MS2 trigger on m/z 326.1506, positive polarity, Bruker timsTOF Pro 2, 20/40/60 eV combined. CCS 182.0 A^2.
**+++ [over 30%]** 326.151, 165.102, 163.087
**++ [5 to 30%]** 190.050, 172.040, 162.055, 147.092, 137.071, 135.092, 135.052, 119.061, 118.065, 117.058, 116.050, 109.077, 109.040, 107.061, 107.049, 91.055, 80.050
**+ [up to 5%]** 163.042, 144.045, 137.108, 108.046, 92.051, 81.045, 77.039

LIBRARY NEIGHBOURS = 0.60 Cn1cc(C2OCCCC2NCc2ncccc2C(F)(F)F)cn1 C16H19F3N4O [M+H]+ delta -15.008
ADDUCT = [M+H]+
NEUTRAL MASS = 325.1426
CANDIDATE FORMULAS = C18H19N3O3 (+2.1 ppm), C17H24ClNO3 (-3.5 ppm), C14H25ClFNO4 (-7.0 ppm), C13H25F2N3S2 (-7.6 ppm), C16H18F3N3O (+9.6 ppm); 38 CHNOPSFCl formulas within 10 ppm
FORMULA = C18H19N3O3
DIAGNOSTIC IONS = 91.055 = benzyl/tropylium
SMILES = CCn1cc(C(=O)N2Cc3ccc(C(=O)O)cc3C2)c(C2CC2)n1
